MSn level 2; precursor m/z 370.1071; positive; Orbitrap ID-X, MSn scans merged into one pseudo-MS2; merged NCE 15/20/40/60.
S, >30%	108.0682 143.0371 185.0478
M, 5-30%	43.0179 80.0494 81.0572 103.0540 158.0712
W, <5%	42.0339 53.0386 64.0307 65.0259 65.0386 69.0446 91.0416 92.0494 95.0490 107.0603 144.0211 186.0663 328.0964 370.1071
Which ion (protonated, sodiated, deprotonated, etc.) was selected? [M+H]+. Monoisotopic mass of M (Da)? 369.0993. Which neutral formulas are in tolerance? C10H22F3N3O4S2 (-1.5 ppm), C18H16ClN5O2 (+1.5 ppm), C14H21ClFNO7 (+2.1 ppm), C10H20ClN7O4S (+3.3 ppm); 61 CHNOPSFCl formulas within 5 ppm. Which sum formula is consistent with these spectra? C18H16ClN5O2. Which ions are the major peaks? 186.0663 C10H8N3O+, 185.0478 C8H10ClN2O+, 158.0712 C9H8N3+, 143.0371 C6H8ClN2+, 43.0179 C2H3O+. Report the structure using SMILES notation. CC(=O)Nc1cc(NC(=O)Cc2cnn(-c3ccccc3)n2)ccc1Cl.
